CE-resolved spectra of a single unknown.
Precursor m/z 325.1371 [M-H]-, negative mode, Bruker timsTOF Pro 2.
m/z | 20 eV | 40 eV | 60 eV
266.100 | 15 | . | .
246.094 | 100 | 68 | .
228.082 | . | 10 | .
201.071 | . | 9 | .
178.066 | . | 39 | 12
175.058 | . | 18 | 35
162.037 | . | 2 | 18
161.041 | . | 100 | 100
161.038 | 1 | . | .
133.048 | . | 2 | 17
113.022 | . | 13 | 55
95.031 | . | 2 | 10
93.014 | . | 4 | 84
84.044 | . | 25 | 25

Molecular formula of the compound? C16H20F2N2O3. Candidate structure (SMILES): NC(=O)CC1(O)CCCN(C(=O)CCc2ccc(F)cc2F)C1.
